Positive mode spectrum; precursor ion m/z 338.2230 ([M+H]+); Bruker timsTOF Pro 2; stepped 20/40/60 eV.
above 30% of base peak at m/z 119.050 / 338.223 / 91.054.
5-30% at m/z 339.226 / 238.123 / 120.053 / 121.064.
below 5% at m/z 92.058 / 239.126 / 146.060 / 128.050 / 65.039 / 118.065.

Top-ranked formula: C21H27N3O. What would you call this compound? 3-methyl-N-{4-[2-(4-methylpiperazin-1-yl)ethyl]phenyl}benzamide. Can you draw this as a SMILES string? Cc1cccc(C(=O)Nc2ccc(CCN3CCN(C)CC3)cc2)c1.
